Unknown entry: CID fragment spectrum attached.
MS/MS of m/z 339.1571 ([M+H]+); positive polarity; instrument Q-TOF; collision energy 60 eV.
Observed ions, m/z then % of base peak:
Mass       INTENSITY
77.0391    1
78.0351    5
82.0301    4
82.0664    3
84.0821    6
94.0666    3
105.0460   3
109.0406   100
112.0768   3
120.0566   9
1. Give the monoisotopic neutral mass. 338.1491
2. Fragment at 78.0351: C5H4N+
3. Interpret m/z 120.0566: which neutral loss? C11H13N3O2
4. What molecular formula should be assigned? C17H18N6O2
5. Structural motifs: amide; pyridine; piperidine; pyrazole
6. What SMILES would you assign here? Cc1[nH]ncc1C(=O)N1CCC(c2nc(-c3ccccn3)no2)CC1
